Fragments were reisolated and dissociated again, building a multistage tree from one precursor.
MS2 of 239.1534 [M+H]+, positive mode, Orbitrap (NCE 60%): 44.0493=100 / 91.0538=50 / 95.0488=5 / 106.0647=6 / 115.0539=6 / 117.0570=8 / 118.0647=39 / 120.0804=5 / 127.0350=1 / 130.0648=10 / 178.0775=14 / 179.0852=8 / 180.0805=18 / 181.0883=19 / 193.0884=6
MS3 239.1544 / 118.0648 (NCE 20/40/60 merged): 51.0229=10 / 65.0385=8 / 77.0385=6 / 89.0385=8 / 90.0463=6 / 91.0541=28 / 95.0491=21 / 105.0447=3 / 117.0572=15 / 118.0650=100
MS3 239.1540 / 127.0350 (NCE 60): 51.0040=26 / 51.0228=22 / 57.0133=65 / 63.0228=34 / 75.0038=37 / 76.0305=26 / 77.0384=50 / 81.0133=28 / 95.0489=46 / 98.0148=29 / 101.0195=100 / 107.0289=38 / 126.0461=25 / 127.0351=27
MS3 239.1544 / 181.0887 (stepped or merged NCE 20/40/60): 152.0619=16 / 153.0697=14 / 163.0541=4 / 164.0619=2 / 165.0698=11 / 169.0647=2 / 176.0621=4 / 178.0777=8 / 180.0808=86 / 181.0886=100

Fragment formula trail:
C16H19N2+, minus C8H11N gives C8H8N+
C16H19N2+, minus C3H8N gives C13H11N+
Formula	C16H18N2
Smiles	CN1Cc2c(N)cccc2C(c2ccccc2)C1
Name	Nomifensine
